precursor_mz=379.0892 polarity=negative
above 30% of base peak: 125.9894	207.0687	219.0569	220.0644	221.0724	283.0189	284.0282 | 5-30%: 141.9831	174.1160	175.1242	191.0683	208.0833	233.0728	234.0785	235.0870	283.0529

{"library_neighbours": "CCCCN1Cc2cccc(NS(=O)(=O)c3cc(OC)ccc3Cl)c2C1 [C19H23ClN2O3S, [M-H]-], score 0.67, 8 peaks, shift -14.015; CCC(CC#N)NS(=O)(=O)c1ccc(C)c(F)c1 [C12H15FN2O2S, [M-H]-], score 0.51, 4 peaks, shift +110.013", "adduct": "[M-H]-", "formula": "C18H21ClN2O3S", "smiles": "CCCN1Cc2cccc(NS(=O)(=O)c3cc(OC)ccc3Cl)c2C1", "instrument": "Bruker timsTOF Pro 2", "collision_energy": "60 eV", "ccs": "188.1"}
